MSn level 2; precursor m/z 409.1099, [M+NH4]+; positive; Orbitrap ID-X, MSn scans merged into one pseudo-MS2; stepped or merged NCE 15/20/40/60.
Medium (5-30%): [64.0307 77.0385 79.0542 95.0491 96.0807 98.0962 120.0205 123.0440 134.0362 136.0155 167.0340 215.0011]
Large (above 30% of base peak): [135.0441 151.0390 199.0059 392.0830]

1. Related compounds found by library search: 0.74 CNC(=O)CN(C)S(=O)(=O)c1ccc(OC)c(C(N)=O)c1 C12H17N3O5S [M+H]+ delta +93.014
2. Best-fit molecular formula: C15H21NO7S2
3. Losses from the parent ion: H3N (ammonia from the adduct) to 392.0830
4. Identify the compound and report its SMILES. O=S(=O)(c1ccc(OC)c(C(=O)O)c1)N1CCCC(S(C)(=O)=O)CC1
